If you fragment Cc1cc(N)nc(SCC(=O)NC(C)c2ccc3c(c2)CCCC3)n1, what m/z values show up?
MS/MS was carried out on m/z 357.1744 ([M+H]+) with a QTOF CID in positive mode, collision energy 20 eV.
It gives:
strong (>30%): 159.117 182.039
medium (5-30%): 184.034 199.065 357.174
CCS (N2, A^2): 194.6
